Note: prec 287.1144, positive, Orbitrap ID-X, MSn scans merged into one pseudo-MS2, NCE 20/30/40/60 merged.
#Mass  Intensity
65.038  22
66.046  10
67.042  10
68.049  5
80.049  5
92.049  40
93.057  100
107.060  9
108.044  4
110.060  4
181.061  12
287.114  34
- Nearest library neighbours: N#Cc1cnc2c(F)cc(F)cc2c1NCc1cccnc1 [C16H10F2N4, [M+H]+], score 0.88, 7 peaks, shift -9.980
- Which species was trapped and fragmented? [M+H]+
- Candidate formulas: C14H14N4O3 (+1.9 ppm), C11H15FN4O4 (-2.1 ppm), C12H19N2O4P (-3.9 ppm), C10H18F3N2O2P (+4.6 ppm); 16 CHNOPSFCl formulas within 5 ppm
- So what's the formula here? C14H14N4O3
- What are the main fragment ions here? 110.060 C6H8NO+, 108.044 C6H6NO+, 107.060 C6H7N2+, 93.057 C6H7N+, 92.049 C6H6N+, 80.049 C5H6N+
- Assigned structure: [nH]1c(C2CC2)nc(C(=O)NOCc2cccnc2)cc1=O
